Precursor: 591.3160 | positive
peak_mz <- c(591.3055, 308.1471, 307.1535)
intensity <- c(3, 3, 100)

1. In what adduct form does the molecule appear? [2M+Na]+
2. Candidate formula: C16H20N4O
3. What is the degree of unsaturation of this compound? 9
4. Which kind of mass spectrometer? Bruker timsTOF Pro 2
5. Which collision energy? 20 eV
6. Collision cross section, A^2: 256.1
